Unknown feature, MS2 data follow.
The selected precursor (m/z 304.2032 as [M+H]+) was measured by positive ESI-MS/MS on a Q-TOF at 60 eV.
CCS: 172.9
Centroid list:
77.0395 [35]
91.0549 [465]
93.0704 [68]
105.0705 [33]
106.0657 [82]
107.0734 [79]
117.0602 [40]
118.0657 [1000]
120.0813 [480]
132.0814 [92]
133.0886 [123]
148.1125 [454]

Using [M+H]+, the arithmetic 304.2032 - 1.0073 gives 303.1959 Da for M.
For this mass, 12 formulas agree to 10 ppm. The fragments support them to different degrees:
C10H25N9S +1.8 ppm, 62%
C17H25N3O2 +4.1 ppm, 99%
C12H23F2N7 -7.8 ppm, 62%
C22H25N -9.2 ppm, 99%
C10H22FN9O +9.2 ppm, 62%
Coverage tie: C17H25N3O2 and C22H25N. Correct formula C17H25N3O2, mass error +4.1 ppm, RDBE 7.
The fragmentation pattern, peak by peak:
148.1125 C10H14N+, loss of C7H12N2O2
133.0886 C9H11N+, loss of C8H15N2O2
132.0814 C9H10N+, loss of C8H16N2O2
120.0813 C8H10N+, loss of C9H16N2O2
118.0657 C8H8N+, loss of C9H18N2O2
106.0657 C7H8N+, loss of C10H18N2O2
91.0549 C7H7+, loss of C10H19N3O2; benzyl/tropylium
All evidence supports C17H25N3O2 with the connectivity O=C(NCc1ccccc1N(C)CC)NC1CC2CCC1O2.
